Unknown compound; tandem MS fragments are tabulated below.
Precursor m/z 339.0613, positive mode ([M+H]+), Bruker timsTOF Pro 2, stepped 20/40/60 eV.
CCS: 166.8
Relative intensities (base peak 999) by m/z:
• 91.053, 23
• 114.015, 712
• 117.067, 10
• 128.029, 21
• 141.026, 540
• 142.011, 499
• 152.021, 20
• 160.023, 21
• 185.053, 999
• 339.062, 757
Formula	C15H12F2N2O3S
Smiles	O=C(c1ncc(F)cc1F)N1CCS(=O)(=O)c2ccccc2C1
